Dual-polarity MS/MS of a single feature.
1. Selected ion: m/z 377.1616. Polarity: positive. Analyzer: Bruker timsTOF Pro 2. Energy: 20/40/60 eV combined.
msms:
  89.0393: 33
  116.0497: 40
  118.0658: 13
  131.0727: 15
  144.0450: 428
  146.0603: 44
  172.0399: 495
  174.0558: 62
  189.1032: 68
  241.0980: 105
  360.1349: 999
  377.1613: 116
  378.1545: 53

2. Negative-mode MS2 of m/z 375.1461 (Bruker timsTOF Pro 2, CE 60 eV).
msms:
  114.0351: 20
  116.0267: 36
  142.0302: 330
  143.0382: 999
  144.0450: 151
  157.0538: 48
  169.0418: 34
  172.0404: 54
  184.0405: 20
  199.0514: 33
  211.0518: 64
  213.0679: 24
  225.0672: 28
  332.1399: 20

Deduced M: 376.1543 from 377.1616 as [M+H]+; 376.1534 from 375.1461 as [M-H]-.
Molecular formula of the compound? C21H20N4O3. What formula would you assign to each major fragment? from the [M-H]- precursor, 211.0518 C12H7N2O2-; 199.0514 C11H7N2O2-; 172.0404 C10H6NO2-; 169.0418 C10H5N2O-; 142.0302 C9H4NO-. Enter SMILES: c1cc(N2CCN(C(=O)c3cnc4cc(O)ccc4c3)CC2)ccc1C(N)=O.
